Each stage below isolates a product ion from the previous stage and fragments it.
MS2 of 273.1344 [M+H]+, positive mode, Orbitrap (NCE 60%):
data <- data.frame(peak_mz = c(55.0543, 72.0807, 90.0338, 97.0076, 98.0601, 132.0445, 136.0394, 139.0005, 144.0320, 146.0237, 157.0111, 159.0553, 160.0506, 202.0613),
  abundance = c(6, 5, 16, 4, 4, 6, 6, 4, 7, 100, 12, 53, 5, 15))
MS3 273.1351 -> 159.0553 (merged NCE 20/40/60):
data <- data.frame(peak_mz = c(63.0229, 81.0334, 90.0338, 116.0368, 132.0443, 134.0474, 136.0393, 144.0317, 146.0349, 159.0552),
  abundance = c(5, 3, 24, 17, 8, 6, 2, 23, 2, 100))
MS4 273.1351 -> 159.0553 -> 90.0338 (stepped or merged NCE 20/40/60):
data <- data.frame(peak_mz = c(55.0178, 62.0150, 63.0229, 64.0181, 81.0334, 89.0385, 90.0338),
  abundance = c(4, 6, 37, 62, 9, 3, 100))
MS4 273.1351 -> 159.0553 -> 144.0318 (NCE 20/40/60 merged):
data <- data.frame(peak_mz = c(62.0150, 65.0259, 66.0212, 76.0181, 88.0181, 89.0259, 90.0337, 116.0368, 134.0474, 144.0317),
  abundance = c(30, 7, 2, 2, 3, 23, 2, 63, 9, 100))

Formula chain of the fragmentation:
C14H17N4O2+ -(C5H10N2O)-> C9H7N2O+ -(C3H3NO)-> C6H4N+
C14H17N4O2+ -(C5H10N2O)-> C9H7N2O+ -(CH3)-> C8H4N2O+
1. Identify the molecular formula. C14H16N4O2
2. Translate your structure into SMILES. Cc1nnc(-c2ccc(NC(=O)N3CCCC3)cc2)o1
